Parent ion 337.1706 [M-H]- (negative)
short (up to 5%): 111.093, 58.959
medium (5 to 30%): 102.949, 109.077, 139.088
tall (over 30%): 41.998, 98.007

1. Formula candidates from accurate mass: C14H20F2N8 (-0.1 ppm), C16H26N4O2S (+0.7 ppm), C13H24F2N4O4 (+3.9 ppm); 18 CHNOPSFCl formulas within 5 ppm
2. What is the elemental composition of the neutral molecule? C16H26N4O2S
3. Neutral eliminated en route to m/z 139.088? C9H14N2OS
4. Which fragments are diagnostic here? 41.998 = cyanate
5. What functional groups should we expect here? urea, piperidine, thiophene
6. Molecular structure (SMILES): CC(C)(C)NC(=O)N1CCC(CNC(=O)Nc2cccs2)CC1
7. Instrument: Orbitrap ID-X
8. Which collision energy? 60% (normalized)
